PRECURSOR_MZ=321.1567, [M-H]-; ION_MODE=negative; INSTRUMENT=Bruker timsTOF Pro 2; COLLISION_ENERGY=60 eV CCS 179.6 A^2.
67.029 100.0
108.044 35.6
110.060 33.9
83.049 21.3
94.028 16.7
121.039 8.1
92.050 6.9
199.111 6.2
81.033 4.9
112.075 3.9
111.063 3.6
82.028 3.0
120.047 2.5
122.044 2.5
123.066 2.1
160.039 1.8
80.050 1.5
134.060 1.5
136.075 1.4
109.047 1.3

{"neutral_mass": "322.1641", "formula": "C15H22N4O4", "fragments": "110.060 C6H8NO-, 108.044 C6H6NO-, 94.028 C5H4NO-, 83.049 C5H7O-, 67.029 C3H3N2-", "groups": "carboxylic acid, amide, piperidine, pyrazole", "smiles": "CN(C)C(=O)C1CCC(C(=O)O)N(C(=O)CCn2cccn2)C1"}
